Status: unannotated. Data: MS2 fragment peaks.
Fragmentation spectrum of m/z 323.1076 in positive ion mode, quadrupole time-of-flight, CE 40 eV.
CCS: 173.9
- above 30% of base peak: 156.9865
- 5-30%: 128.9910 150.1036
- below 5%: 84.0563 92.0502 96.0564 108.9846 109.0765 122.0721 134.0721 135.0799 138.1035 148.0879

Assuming [M+H]+, subtracting the adduct gives 323.1076 - 1.0073 = 322.1003 Da for the neutral.
Of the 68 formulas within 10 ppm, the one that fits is C15H16ClFN4O (+2.0 ppm, RDBE 9).
Fragment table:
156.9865 C7H3ClFO+, loss of C8H14N4
128.9910 C6H3ClF+, loss of C9H14N4O
Hit: 1-(3-chloro-2-fluorobenzoyl)-2-(5-methyl-1H-1,2,4-triazol-3-yl)piperidine, C15H16ClFN4O, Cc1nc(C2CCCCN2C(=O)c2cccc(Cl)c2F)n[nH]1
